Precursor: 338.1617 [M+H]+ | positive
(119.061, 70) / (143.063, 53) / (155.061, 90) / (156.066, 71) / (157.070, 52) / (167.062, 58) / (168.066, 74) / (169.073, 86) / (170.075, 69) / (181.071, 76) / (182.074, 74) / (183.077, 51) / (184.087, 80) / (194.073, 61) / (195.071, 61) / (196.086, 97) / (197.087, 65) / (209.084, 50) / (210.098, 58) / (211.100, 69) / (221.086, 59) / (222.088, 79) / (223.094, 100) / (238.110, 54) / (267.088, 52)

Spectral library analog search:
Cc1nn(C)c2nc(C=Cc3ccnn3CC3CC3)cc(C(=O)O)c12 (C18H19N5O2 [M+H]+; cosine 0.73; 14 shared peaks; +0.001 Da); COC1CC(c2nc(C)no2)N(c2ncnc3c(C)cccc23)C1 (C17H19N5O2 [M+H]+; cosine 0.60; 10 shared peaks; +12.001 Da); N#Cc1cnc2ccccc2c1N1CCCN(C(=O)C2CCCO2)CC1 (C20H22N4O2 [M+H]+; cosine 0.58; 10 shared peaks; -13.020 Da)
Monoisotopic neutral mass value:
337.1539
Give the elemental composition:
C18H19N5O2
Assign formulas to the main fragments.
267.088 C14H11N4O2+, 238.110 C13H12N5+, 184.087 C11H10N3+, 155.061 C10H7N2+, 119.061 C7H7N2+
Tentative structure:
Cc1nn(C)c2nc(C=Cc3cnn(C4CCC4)c3)cc(C(=O)O)c12
Instrument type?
Bruker timsTOF Pro 2
Energy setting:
60 eV
Collision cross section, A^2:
192.4
